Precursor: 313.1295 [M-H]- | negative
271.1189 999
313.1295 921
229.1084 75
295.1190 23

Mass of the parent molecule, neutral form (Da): 314.1379
Assigned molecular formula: C16H18N4O3
Major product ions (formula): 271.1189 C14H15N4O2-, 229.1084 C12H13N4O-
Elucidated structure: CC(=O)Nc1ccc(Oc2ccc(NC(C)=O)c(N)c2)cc1N
State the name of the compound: N-{4-[4-(acetylamino)-3-aminophenoxy]-2-aminophenyl}acetamide
Instrument: Orbitrap ID-X
Collision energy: 20% (normalized)
